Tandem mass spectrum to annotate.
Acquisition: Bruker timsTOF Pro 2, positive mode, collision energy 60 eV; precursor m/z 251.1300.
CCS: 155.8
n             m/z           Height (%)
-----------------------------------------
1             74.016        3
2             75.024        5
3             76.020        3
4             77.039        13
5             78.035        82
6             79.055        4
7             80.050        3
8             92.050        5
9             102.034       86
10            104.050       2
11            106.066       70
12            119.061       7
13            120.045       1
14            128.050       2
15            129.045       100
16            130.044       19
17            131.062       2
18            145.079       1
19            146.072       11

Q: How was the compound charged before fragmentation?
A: [M+H]+
Q: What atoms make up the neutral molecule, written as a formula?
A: C15H14N4
Q: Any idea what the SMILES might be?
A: CC(Nc1ncnc2ccccc12)c1ccccn1
